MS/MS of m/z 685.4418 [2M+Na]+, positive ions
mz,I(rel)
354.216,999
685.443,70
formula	C19H29N3O2
precursor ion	C38H58N6NaO4+
instrument	Bruker timsTOF Pro 2
collision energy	stepped 20/40/60 eV
ccs	266.7
